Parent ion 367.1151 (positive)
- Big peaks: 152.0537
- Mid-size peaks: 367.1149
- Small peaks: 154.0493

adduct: [M+H]+
formula: C17H22N2O3S2
fragments: 152.0537 C8H10NS+
name: 4-methoxy-2,5-dimethyl-N-[1-(4-methyl-1,3-thiazol-2-yl)cyclobutyl]benzene-1-sulfonamide
smiles: COc1cc(C)c(S(=O)(=O)NC2(c3nc(C)cs3)CCC2)cc1C
instrument: Bruker timsTOF Pro 2
collision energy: 20 eV
ccs: 185.2
